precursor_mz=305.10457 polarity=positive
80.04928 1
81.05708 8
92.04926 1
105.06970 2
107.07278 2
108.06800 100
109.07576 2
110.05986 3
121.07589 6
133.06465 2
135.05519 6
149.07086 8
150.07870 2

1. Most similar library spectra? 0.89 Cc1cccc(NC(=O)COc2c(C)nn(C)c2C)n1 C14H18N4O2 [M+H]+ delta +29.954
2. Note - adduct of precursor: [M+H]+
3. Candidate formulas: C10H18F2O8 (+1.1 ppm), C15H17N2O3P (-1.3 ppm), C16H17ClN2O2 (-1.8 ppm), C9H14ClFN8O (+3.2 ppm); 26 CHNOPSFCl formulas within 5 ppm
4. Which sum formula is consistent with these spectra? C16H17ClN2O2
5. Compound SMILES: Cc1cc(C)c(OCC(=O)Nc2cccc(C)n2)c(Cl)c1
6. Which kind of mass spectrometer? Orbitrap ID-X
7. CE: NCE 60
